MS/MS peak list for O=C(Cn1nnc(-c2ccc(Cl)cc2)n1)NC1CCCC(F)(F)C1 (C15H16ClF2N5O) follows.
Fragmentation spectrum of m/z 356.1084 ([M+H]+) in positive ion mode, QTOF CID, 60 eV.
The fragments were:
strong (>30%): 77.0388 [C6H5+] 79.0543 [C6H7+] 97.0453 [C6H6F+] 99.0609 [C6H8F+] 128.0874 [C7H11FN+] 138.0113
medium (5-30%): 91.0545 93.0575 94.0653 [C6H8N+] 108.0814 111.0003 114.0718 [C6H9FN+]
CCS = 189.8
